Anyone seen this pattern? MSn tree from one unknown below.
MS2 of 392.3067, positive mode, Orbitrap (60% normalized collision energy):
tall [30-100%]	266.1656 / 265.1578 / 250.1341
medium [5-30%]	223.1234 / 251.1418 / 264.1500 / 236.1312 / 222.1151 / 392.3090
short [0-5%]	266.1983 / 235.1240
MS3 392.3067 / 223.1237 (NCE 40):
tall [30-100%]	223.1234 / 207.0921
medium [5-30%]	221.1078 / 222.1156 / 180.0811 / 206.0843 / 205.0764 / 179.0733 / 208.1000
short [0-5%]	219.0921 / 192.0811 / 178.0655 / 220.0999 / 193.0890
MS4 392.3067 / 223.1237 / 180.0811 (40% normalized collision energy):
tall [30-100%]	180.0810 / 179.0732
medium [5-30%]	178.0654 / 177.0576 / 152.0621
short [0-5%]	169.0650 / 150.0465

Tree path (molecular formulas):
C26H38N3+, minus C11H23N gives C15H15N2+, minus C2H5N gives C13H10N+
- Which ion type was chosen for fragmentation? [M]+
- What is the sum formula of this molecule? C26H38N3+
- Structure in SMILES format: c1(N(C)C)ccc2cc3ccc(N(C)C)cc3[n+](CCCCCCCCC)c2c1
